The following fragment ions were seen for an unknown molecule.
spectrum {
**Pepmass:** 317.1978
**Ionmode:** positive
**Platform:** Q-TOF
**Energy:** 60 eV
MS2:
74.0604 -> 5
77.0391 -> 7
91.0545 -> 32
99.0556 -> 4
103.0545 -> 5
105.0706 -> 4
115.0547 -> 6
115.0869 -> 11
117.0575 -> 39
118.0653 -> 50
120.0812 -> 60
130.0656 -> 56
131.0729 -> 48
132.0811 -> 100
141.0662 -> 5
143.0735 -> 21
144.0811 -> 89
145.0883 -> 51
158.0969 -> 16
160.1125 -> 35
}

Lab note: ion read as [M+H]+, so M = 317.1978 - 1.0073 = 316.1905 Da.
There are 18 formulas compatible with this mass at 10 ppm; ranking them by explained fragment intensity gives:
C17H24N4O2 +1.9 ppm, 92%
C10H21FN10O +6.8 ppm, 76%
C12H22F2N8 -9.6 ppm, 70%
C15H23F3N4 +9.6 ppm, 70%
Record: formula C17H24N4O2; mass accuracy +1.9 ppm; RDBE 8; chosen by fragment support.
Explained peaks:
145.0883 C10H11N+, loss of C7H14N3O2
144.0811 C10H10N+, loss of C7H15N3O2
132.0811 C9H10N+, loss of C8H15N3O2
131.0729 C9H9N+, loss of C8H16N3O2
130.0656 C9H8N+, loss of C8H17N3O2
120.0812 C8H10N+, loss of C9H15N3O2
118.0653 C8H8N+, loss of C9H17N3O2
Fragmentation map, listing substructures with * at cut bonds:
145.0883 *C1CCN(C)c2ccccc21
144.0811 *C1CCN(C)c2ccccc21
131.0729 *C1CCN(*)c2ccccc21
130.0656 *C1CCN(*)c2ccccc21
Formula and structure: C17H24N4O2; c12ccccc1N(C)CCC2CNC(=O)N1CC(NC(C)=O)C1
